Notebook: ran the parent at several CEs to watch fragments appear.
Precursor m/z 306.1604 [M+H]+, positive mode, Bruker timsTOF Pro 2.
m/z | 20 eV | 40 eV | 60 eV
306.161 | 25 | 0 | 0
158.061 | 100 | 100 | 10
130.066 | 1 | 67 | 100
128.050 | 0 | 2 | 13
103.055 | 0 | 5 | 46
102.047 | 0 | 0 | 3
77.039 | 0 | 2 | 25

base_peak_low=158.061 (C10H8NO+); base_peak_high=130.066 (C9H8N+)
{"formula": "C19H19N3O", "smiles": "Cn1ccc2c(C(=O)N3CCCC3c3ccccn3)cccc21"}
